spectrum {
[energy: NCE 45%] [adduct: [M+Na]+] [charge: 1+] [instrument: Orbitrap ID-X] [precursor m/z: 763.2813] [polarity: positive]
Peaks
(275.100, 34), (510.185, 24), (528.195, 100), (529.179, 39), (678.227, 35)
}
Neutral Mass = 740.2914
Formula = C37H48N4O8S2
Fragments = 678.227 C33H41N3NaO7S2+; 275.100 C12H16N2NaO4+
Groups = carboxylic acid, amide, phenol, aniline nitrogen, sulfonamide, thioether, benzene ring
Smiles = CCCCC1(CCCC)CN(c2ccccc2)c2cc(SC)c(OCC(=O)NC(C(=O)NC(CC)C(=O)O)c3ccc(O)cc3)cc2S(=O)(=O)N1
Name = Odevixibat
